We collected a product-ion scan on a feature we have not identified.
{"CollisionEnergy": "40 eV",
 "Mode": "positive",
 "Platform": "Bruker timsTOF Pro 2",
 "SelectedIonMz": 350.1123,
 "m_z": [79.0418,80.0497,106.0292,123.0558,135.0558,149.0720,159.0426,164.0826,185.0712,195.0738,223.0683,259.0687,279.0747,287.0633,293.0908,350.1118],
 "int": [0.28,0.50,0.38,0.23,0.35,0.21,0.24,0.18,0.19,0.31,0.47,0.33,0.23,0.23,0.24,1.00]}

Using [M+H]+, the arithmetic 350.1123 - 1.0073 gives 349.1050 Da for M.
Taking C17H14F3N3O2 from the 86 candidates at 10 ppm (+3.5 ppm error, RDBE 11).
Consistent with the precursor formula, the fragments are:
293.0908 C15H12F3N2O+, loss of C2H3NO
259.0687 C11H10F3N2O2+, loss of C6H5N
223.0683 C11H9F2N2O+, loss of C6H6FNO
159.0426 C8H6F3+, loss of C9H9N3O2
135.0558 C7H7N2O+, loss of C10H8F3NO
123.0558 C6H7N2O+, loss of C11H8F3NO
106.0292 C6H4NO+, loss of C11H11F3N2O
80.0497 C5H6N+, loss of C12H9F3N2O2
79.0418 C5H5N+, loss of C12H10F3N2O2
Give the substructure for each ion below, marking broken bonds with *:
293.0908 *CN(C(=O)c1ccncc1)C(*)c1ccccc1C(F)(F)F
159.0426 *C(*)c1ccccc1C(F)(F)F
135.0558 *CN(*)C(=O)c1ccncc1
123.0558 *N(*)C(=O)c1ccncc1
Best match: 4-(pyridine-4-carbonyl)-3-[2-(trifluoromethyl)phenyl]piperazin-2-one (C17H14F3N3O2), SMILES O=C1NCCN(C(=O)c2ccncc2)C1c1ccccc1C(F)(F)F
